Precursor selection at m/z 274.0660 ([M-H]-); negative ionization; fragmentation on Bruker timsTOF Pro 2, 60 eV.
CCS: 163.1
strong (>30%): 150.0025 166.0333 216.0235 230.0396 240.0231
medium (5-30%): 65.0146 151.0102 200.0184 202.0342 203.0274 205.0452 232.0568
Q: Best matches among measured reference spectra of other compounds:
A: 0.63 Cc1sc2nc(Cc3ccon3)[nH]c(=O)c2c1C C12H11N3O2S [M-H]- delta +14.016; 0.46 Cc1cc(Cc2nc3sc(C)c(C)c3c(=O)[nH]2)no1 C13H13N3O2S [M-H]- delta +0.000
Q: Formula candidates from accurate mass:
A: C21H9N (-0.8 ppm), C13H13N3O2S (+1.6 ppm), C7H19Cl2N5S (-2.0 ppm), C13H10FN3O3 (+9.7 ppm); 34 CHNOPSFCl formulas within 10 ppm
Q: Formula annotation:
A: C13H13N3O2S
Q: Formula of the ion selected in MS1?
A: C13H12N3O2S-
Q: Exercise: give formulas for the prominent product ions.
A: 240.0231 C12H6N3OS-, 230.0396 C11H8N3OS-, 216.0235 C10H6N3OS-, 205.0452 C10H9N2OS-, 150.0025 C7H4NOS-
Q: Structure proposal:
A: CC(C)c1csc2nc(Cc3ccon3)[nH]c(=O)c12
